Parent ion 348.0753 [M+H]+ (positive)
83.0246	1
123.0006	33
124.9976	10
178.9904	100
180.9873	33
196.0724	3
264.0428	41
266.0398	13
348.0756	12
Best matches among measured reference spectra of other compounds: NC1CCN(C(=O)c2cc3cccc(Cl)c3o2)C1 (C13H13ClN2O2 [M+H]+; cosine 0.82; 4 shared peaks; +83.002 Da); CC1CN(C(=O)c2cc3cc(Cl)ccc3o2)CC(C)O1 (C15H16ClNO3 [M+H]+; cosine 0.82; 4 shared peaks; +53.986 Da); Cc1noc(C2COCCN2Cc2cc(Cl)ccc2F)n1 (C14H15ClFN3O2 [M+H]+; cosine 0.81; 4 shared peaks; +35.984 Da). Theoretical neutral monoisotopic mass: 347.0673. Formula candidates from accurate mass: C17H9F4N3O (-0.4 ppm), C16H14ClN3O4 (+2.1 ppm), C7H13ClF3N9S (+7.2 ppm); 99 CHNOPSFCl formulas within 10 ppm. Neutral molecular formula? C16H14ClN3O4. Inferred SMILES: Cc1noc(C2CC(O)CN2C(=O)c2cc3cc(Cl)ccc3o2)n1. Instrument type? Bruker timsTOF Pro 2. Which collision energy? stepped 20/40/60 eV. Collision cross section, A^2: 180.8.
